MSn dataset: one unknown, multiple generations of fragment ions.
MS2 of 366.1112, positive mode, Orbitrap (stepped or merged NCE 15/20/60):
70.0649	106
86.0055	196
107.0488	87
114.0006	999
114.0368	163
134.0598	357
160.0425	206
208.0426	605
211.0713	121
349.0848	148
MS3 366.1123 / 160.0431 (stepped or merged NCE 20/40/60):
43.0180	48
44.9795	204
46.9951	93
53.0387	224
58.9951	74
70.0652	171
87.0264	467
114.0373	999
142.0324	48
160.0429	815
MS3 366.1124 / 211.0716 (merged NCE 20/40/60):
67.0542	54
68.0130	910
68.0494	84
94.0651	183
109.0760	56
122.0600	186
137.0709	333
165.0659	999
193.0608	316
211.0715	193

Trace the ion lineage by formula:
C16H20N3O5S+, minus C10H10N2O3 gives C6H10NO2S+
C16H20N3O5S+, minus C7H9NOS gives C9H11N2O4+
What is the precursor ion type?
[M+H]+
What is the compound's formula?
C16H19N3O5S
Annotated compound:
amoxicillin
Proposed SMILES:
CC1(C)SC2C(NC(=O)C(N)c3ccc(O)cc3)C(=O)N2C1C(=O)O
In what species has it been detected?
Podophyllum peltatum, Arundo donax
